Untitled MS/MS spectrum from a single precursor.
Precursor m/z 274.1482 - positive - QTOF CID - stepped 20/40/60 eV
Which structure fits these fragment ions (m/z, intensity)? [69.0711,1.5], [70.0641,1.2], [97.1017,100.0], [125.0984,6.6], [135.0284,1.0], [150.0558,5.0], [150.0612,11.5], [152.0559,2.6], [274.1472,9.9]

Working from [M+H]+: M = 274.1482 - 1.0073 = 273.1409 Da.
Even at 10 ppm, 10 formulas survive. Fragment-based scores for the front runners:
C11H17F2N5O +3.0 ppm, 15%
C13H23NO3S +3.9 ppm, 17%
C11H20FN5S -5.2 ppm, 13%
C14H16FN5 +7.1 ppm, 10%
The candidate C13H23NO3S wins on explained fragment intensity; error +3.9 ppm, RDBE 3.
Working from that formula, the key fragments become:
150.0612 C5H12NO2S+, loss of C8H12O
125.0984 C8H13O+, loss of C5H11NO2S
97.1017 C7H13+, loss of C6H11NO3S
Suggested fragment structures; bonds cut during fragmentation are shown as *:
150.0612 *NC1CCCS(=O)(=O)C1
125.0984 *C(=O)C1CCCCCC1
97.1017 *C1CCCCCC1
Result: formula C13H23NO3S, SMILES O=C(NC1CCCS(=O)(=O)C1)C1CCCCCC1
